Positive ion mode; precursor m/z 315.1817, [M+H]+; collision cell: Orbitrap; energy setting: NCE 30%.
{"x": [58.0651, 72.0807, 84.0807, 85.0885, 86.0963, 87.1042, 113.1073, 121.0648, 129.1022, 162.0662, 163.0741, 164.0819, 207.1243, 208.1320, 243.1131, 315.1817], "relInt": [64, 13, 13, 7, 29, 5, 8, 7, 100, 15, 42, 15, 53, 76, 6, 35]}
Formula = C17H22N4O2
Smiles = C(CCN(C)C)Nc1oc(COc2ccc(C)cc2)nc1C#N
